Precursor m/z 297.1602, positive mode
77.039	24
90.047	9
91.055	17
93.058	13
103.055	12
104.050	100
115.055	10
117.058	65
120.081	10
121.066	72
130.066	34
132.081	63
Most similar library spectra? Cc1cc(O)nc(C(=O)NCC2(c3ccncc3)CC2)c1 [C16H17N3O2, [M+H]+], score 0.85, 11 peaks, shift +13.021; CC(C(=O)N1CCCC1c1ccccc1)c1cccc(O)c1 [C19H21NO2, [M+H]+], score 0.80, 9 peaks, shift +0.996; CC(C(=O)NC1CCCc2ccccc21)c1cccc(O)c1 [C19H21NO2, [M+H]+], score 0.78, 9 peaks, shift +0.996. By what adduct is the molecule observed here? [M+H]+. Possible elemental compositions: C18H20N2O2 (+1.5 ppm), C12H26Cl2N4 (-1.8 ppm), C10H25ClN6S (-7.0 ppm), C13H26FO4P (-7.9 ppm), C11H25FN4S2 (+8.3 ppm); 25 CHNOPSFCl formulas within 10 ppm. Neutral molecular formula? C18H20N2O2. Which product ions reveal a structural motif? 121.066 = methoxybenzyl, 91.055 = benzyl/tropylium, 77.039 = phenyl. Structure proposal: c1cnccc1C1(CNC(=O)Cc2ccc(OC)cc2)CC1. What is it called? 2-(4-methoxyphenyl)-N-{[1-(pyridin-4-yl)cyclopropyl]methyl}acetamide. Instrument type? Bruker timsTOF Pro 2. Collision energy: 60 eV. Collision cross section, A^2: 166.9.
